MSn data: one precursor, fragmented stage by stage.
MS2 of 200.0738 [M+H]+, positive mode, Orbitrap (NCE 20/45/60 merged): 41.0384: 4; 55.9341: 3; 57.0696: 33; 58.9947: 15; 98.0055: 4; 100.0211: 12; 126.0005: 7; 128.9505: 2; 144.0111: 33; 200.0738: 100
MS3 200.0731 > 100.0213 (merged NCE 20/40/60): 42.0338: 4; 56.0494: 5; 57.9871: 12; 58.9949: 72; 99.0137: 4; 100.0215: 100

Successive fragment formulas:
C9H14NO2S+ -(C5H8O2)-> C4H6NS+
Formula: C9H13NO2S
Smiles: CC(C)(C)Cc1ncc(C(=O)O)s1
